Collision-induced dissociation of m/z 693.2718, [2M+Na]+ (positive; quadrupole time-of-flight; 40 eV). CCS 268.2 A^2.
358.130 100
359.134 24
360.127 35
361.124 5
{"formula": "C17H22ClN3O2"}
